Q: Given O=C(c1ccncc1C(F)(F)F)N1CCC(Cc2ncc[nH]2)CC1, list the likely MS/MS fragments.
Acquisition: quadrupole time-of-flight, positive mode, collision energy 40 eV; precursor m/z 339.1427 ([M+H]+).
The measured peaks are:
81.0459|0.119
82.0534|0.105
83.0617|0.027
95.0618|0.074
107.0617|0.050
119.0613|0.040
120.0686|0.033
121.0769|0.074
133.0768|0.037
134.0846|0.044
137.1084|0.028
146.0221|0.185
147.0927|0.028
148.0381|0.055
149.1081|1.000
174.0170|0.405
192.1142|0.034
197.0719|0.039
217.0783|0.029
339.1439|0.285
